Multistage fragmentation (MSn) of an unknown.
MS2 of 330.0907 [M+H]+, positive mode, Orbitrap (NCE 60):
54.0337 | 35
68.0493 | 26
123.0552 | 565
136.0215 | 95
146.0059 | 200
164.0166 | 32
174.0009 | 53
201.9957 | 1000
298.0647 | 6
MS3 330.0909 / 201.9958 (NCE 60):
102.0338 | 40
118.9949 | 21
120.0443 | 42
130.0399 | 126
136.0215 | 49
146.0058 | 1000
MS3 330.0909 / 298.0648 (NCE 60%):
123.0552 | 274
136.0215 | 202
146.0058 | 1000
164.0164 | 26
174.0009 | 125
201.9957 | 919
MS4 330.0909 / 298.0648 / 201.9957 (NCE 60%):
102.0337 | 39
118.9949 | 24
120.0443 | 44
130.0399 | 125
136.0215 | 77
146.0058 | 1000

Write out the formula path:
C16H16N3O3S+, minus C6H12N2O gives C10H4NO2S+
C16H16N3O3S+, minus CH4O gives C15H12N3O2S+, minus C5H8N2 gives C10H4NO2S+
What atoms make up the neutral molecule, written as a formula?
C16H15N3O3S
Which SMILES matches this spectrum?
c12ccccc1sc(C(=O)OC)c2NC(=O)c1c(C)cnn1C
